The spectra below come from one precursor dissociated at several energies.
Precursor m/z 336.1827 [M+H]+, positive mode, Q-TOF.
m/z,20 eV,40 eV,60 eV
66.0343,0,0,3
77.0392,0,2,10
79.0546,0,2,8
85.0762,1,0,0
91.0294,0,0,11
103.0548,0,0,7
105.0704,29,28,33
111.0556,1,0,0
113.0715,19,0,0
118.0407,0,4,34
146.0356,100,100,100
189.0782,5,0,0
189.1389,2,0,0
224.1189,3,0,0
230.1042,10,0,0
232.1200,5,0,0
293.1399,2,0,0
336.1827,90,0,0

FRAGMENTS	146.0356 C7H4N3O+; 118.0407 C6H4N3+; 113.0715 C5H9N2O+; 105.0704 C8H9+; 91.0294 C5H3N2+
FORMULA	C19H21N5O
SMILES	Cc1ccccc1CN1CCN(C(=O)c2cnn3cccnc23)CC1
NAME	1-[(2-methylphenyl)methyl]-4-{pyrazolo[1,5-a]pyrimidine-3-carbonyl}piperazine
